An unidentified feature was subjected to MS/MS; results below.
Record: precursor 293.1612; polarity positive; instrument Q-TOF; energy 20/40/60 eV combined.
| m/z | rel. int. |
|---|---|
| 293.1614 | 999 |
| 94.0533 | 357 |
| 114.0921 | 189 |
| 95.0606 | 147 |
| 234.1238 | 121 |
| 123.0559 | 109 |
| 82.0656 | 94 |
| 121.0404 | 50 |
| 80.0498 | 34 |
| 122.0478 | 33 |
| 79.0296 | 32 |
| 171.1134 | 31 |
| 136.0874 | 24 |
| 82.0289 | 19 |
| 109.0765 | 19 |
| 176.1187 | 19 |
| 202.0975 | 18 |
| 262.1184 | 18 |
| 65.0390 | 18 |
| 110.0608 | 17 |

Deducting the [M+H]+ adduct from the precursor gives 293.1612 - 1.0073 = 292.1539 Da.
Against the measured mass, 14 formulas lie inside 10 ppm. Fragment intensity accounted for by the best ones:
C14H20N4O3 +1.3 ppm, 100%
C9H21ClN8O +4.2 ppm, 81%
C12H25N2O4P -4.3 ppm, 70%
C8H21N8O2P +4.8 ppm, 96%
C12H19F3N4O +9.7 ppm, 91%
Chosen: C14H20N4O3. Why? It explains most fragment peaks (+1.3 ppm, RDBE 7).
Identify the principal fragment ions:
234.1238 C12H16N3O2+, loss of C2H5NO
123.0559 C6H7N2O+, loss of C8H14N2O2
114.0921 C6H12NO+, loss of C8H9N3O2
95.0606 C5H7N2+, loss of C9H14N2O3
94.0533 C5H6N2+, loss of C9H15N2O3
Rough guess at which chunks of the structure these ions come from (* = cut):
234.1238 *C1(COC)CCCN1C(=O)c1cnnc(C)c1
123.0559 *C(=O)c1cnnc(C)c1
114.0921 *N1CCCC1(*)COC
95.0606 *c1cnnc(C)c1
Final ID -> C(=O)(NC)C1(COC)CCCN1C(=O)c1cnnc(C)c1 | C14H20N4O3
